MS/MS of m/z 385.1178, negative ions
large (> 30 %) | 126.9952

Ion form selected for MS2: [M+HCOO]-. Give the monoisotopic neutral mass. 340.1190. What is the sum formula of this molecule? C16H21ClN2O4. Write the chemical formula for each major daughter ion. 126.9952 C6H4ClO-. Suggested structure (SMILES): NC(=O)CC1(O)CCCN(C(=O)CCOc2ccccc2Cl)C1. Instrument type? Bruker timsTOF Pro 2. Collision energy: 60 eV. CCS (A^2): 185.9.
